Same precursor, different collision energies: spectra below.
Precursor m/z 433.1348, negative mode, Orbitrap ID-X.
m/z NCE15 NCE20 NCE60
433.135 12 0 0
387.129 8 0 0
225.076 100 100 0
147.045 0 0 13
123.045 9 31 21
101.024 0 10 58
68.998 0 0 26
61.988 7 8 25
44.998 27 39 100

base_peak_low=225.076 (C11H13O5-); base_peak_high=44.998 (CHO2-)
Question: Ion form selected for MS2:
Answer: [M+HCOO]-
Question: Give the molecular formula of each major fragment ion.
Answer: 225.076 C11H13O5-, 147.045 C9H7O2-, 123.045 C7H7O2-, 101.024 C4H5O3-, 68.998 C3HO2-, 44.998 CHO2-
Question: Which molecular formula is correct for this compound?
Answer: C17H24O10
Question: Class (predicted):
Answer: Terpene glycosides
Question: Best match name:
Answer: Geniposide
Question: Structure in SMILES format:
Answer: COC(=O)C1=COC(OC2OC(CO)C(O)C(O)C2O)C2C(CO)=CCC12
